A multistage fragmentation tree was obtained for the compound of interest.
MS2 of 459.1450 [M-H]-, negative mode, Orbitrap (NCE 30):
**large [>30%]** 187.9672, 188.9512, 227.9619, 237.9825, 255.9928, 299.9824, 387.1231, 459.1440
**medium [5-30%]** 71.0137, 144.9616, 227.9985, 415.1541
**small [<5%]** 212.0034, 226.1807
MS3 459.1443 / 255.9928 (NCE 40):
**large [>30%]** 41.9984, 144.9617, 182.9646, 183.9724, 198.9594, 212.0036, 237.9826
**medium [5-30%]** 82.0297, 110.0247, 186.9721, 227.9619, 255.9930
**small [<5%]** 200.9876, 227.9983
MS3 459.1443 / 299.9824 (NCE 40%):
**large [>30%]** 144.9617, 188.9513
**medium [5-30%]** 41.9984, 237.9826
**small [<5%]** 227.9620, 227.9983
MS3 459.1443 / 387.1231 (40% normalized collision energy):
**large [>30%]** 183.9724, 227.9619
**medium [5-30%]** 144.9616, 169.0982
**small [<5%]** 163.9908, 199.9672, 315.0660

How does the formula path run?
C21H29Cl2N2O5-, minus C10H21NO3 gives C11H8Cl2NO2-
C21H29Cl2N2O5-, minus C9H21NO gives C12H8Cl2NO4-
C21H29Cl2N2O5-, minus C3H4O2 gives C18H25Cl2N2O3-
{"formula": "C21H30Cl2N2O5", "smiles": "CCCCCN(CCCOC)C(=O)C(CCC(=O)O)NC(=O)c1ccc(Cl)c(Cl)c1", "name": "Loxiglumide"}
